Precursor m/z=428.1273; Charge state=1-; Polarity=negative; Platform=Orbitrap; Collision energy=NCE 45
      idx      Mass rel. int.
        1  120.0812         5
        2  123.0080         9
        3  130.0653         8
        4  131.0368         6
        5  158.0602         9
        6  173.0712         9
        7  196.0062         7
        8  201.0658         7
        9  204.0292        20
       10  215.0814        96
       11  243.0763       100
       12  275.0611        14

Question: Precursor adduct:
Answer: [M-H]-
Question: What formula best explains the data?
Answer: C21H23N3O5S
Question: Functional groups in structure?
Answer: amide; methoxy; aniline nitrogen; sulfonamide; benzene ring
Question: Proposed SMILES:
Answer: COc1ccc(-c2c(C)noc2NC(C)=O)cc1S(=O)(=O)N(C)c1ccc(C)cc1
Question: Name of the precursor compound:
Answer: N-(4-{4-METHOXY-3-[METHYL(4-METHYLPHENYL)SULFAMOYL]PHENYL}-3-METHYL-1,2-OXAZOL-5-YL)ACETAMIDE
